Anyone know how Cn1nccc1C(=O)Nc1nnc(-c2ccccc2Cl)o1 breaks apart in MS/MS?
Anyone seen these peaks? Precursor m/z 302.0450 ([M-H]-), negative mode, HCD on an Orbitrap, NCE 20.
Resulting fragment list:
149.0464:834 151.0063:298[C7H4ClN2-] 179.0012:84[C8H4ClN2O-] 302.0451:999[C13H9ClN5O2-]
